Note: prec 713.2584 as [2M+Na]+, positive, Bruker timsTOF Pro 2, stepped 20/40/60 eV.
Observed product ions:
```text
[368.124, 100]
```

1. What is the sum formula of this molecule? C18H15N7O
2. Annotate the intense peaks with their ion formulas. 368.124 C18H15N7NaO+
